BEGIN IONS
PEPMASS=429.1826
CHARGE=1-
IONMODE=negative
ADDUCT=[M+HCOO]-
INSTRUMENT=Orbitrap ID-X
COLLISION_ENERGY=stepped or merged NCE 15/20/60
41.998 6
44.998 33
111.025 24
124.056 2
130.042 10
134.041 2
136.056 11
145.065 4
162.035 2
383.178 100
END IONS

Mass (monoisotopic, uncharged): 384.1849
Which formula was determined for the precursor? C23H26FN2O5-
MS2 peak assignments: 383.178 C22H24FN2O3-; 145.065 C10H9O-; 136.056 C8H7FN-; 130.042 C9H6O-; 41.998 CNO-
Annotation, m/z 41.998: CNO-
Neutral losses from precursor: CH2O2 (formic acid from the adduct) to 383.178
Telltale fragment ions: 41.998 = cyanate
Candidate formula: C22H25FN2O3
Double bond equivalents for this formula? 11
Which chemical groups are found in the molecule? amide, alcohol, aniline nitrogen, benzene ring, morpholine, aryl fluoride
Assigned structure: C(=O)(NCC1(C(O)c2ccccc2)CC1)c1cc(F)ccc1N1CCOCC1
